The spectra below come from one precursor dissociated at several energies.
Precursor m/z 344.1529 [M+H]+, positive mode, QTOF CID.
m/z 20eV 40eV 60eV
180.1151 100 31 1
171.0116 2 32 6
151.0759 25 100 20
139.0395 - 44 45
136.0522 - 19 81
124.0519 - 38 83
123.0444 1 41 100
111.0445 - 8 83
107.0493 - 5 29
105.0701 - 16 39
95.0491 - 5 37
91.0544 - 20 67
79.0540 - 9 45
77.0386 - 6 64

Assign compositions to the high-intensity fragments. 180.1151 C11H16O2+, 151.0759 C9H11O2+, 105.0701 C8H9+, 77.0386 C6H5+. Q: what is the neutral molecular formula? C16H25NO5S. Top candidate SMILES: CCOc1cc(S(=O)(=O)NCC2CCCO2)c(OCC)cc1C.
